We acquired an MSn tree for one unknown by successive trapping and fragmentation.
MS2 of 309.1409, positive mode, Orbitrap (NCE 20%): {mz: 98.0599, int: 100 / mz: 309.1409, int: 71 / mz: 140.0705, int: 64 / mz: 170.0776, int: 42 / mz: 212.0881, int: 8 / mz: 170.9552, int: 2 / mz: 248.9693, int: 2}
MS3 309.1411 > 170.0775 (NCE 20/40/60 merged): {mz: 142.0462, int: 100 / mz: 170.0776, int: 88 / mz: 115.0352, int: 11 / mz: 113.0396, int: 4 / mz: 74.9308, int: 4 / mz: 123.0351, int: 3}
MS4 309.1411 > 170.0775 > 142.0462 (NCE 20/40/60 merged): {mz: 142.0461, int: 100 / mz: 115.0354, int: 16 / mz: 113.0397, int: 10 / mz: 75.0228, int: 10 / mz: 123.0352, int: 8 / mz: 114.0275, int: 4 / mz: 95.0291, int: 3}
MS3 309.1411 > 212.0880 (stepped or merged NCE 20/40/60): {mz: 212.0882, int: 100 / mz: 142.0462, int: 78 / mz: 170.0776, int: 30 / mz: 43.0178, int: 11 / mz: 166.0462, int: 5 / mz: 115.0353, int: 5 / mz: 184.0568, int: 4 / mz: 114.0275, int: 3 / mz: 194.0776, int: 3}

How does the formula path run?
C16H19F2N2O2+ -(C7H9NO2)-> C9H10F2N+ -(C2H4)-> C7H6F2N+
C16H19F2N2O2+ -(C5H7NO)-> C11H12F2NO+
Question: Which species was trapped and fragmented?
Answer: [M+H]+
Question: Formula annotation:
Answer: C16H18F2N2O2
Question: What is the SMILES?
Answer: O=C1CCCC(CC(=O)N2CCCc3cc(F)c(F)cc32)N1
